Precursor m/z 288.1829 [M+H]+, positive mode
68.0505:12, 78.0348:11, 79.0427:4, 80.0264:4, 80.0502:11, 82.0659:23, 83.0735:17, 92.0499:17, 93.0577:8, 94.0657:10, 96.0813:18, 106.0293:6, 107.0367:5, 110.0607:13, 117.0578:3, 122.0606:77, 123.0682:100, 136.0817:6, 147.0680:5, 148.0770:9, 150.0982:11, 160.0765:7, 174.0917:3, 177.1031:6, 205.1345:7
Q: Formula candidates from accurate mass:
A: C12H22FN5O2 (-0.5 ppm), C15H21N5O (+3.5 ppm), C12H25N5OS (-8.2 ppm); 10 CHNOPSFCl formulas within 10 ppm
Q: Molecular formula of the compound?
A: C15H21N5O
Q: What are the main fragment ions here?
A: 123.0682 C5H7N4+, 122.0606 C7H8NO+, 110.0607 C6H8NO+, 96.0813 C6H10N+, 92.0499 C6H6N+, 83.0735 C5H9N+, 82.0659 C5H8N+, 68.0505 C4H6N+
Q: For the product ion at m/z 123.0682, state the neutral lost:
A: C10H15NO
Q: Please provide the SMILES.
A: COc1ccnc(CN2CCCCC2c2n[nH]c(C)n2)c1
Q: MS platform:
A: Bruker timsTOF Pro 2
Q: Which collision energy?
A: 60 eV
Q: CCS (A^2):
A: 167.9
